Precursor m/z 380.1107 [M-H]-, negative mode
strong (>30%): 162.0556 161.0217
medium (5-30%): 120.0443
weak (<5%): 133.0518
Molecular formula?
C19H18F3NO4
Fragmentation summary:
162.0556 C9H8NO2-, 161.0217 C7H4F3O-, 120.0443 C7H6NO-
Annotated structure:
O=C1CCc2ccc(OCC(O)COc3ccccc3C(F)(F)F)cc2N1
Instrument:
Bruker timsTOF Pro 2
Which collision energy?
40 eV
Collision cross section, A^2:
181.5
